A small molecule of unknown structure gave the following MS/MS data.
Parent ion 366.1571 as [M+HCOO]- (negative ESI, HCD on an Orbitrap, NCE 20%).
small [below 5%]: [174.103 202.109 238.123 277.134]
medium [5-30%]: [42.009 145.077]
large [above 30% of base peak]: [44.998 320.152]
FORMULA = C18H19N5O
SMILES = N(Cc1nnnn1-c1ccc(C)c(C)c1)C(=O)Cc1ccccc1
